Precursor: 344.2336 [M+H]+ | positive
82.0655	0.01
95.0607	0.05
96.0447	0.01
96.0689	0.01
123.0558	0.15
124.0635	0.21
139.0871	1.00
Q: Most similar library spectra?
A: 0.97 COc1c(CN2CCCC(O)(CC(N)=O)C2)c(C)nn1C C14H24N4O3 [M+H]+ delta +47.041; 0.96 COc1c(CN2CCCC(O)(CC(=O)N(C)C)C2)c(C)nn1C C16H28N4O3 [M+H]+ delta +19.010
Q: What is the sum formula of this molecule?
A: C20H29N3O2
Q: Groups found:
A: methoxy; tertiary amine; benzene ring; piperidine; pyrazole
Q: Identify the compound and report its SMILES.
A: c1cccc(C)c1COC1CCN(Cc2c(C)nn(C)c2OC)CC1
Q: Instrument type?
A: Bruker timsTOF Pro 2
Q: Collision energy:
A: 20/40/60 eV combined
Q: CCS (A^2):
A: 189.3
